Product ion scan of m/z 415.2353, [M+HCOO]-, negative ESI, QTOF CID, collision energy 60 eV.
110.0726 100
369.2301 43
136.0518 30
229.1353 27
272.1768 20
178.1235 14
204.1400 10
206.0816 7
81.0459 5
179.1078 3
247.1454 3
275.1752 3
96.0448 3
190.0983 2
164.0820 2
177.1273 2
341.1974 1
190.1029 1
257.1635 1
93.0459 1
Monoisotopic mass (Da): 370.2369. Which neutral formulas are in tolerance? C21H30N4O2 (+0.6 ppm), C11H28F2N10O2 (+1.7 ppm), C15H36Cl2N6 (-2.0 ppm); 34 CHNOPSFCl formulas within 10 ppm. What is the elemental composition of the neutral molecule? C21H30N4O2. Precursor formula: C22H31N4O4-. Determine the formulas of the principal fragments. 369.2301 C21H29N4O2-, 136.0518 C6H6N3O-, 110.0726 C5H8N3-. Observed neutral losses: CH2O2 (formic acid from the adduct) to 369.2301. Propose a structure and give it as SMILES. O=C(NCCc1ncc[nH]1)C1CCCN1C(=O)C12CC3CC(CC(C3)C1)C2.
